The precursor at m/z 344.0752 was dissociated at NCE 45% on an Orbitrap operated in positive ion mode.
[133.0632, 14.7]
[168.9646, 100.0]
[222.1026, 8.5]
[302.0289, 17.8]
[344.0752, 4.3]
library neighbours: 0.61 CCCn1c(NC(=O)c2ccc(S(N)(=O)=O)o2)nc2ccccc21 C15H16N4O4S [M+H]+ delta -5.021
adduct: [M+H]+
neutral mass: 343.0684
formula: C17H18BrN3
fragments: 302.0289 C14H13BrN3+; 222.1026 C14H12N3+; 168.9646 C7H6Br+; 133.0632 C7H7N3+
smiles: CC(C)n1c(NCc2ccc(Br)cc2)nc2ccccc21
name: N-[(4-BROMOPHENYL)METHYL]-1-(PROPAN-2-YL)-1H-1,3-BENZODIAZOL-2-AMINE
